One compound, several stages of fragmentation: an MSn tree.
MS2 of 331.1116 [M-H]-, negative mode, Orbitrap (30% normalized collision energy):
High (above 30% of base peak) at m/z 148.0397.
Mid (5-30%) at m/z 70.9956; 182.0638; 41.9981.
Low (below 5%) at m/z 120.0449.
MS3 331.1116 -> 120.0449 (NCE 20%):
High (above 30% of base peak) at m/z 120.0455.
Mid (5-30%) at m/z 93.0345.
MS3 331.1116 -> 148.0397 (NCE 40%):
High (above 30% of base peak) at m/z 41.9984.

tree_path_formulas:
C17H19N2O3S- -(C10H13NO2S)-> C7H6NO-
C17H19N2O3S- -(C9H13NOS)-> C8H6NO2-
What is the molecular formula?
C17H20N2O3S
Which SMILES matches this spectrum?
Cc1nc(C2CCCOC2)sc1C(=O)NCc1cccc(O)c1
